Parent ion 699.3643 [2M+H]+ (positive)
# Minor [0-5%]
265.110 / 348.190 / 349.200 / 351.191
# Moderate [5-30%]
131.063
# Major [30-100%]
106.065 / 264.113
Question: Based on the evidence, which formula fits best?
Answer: C21H23N3O2
Question: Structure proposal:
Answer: O(Cc1ccc(NC(=O)Cc2c[nH]c3ncccc23)cc1)C1CCCC1
Question: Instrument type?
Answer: Bruker timsTOF Pro 2
Question: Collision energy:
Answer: 60 eV
Question: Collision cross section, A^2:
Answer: 273.9
